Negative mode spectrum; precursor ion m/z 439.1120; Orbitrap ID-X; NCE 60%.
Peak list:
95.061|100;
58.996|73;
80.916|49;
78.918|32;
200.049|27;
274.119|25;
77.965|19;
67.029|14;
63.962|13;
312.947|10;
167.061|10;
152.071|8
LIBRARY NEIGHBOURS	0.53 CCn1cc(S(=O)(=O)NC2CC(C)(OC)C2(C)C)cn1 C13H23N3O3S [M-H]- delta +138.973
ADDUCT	[M-H]-
FORMULA	C18H24N4O5S2
PRECURSOR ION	C18H23N4O5S2-
SMILES	CCn1cc(C(=O)Nc2cc(OC)cc(OC)c2)c(S(=O)(=O)N2CCSCC2)n1
NAME	N-(3,5-DIMETHOXYPHENYL)-1-ETHYL-3-(THIOMORPHOLINE-4-SULFONYL)-1H-PYRAZOLE-4-CARBOXAMIDE
